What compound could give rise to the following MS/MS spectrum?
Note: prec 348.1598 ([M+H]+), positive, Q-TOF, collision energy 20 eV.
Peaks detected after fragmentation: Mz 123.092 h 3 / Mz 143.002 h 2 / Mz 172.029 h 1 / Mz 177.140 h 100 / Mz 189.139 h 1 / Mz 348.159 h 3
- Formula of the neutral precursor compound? C17H22ClN5O
- What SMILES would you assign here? Cn1cc(Cl)c(C(=O)N2CC(C)(C)C2c2nccn2CC2CC2)n1
